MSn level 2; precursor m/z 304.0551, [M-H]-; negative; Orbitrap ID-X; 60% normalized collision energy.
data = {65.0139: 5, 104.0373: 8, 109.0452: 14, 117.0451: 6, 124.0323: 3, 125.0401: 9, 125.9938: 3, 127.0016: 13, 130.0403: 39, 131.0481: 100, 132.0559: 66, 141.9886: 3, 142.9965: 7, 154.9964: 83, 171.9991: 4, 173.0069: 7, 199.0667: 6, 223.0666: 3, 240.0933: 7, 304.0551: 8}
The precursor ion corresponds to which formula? C14H11FN3O2S-. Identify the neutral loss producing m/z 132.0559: C7H5FO2S. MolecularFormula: C14H12FN3O2S. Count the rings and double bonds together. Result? 10. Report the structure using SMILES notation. O=S(=O)(Nc1ccn2nccc2c1)c1ccc(F)cc1C.
